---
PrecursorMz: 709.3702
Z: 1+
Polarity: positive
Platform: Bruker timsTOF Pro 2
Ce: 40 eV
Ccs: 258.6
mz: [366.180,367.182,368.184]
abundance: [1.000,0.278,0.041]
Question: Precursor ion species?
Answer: [2M+Na]+
Question: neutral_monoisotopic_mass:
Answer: 343.1896
Question: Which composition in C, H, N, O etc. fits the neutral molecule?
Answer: C19H25N3O3
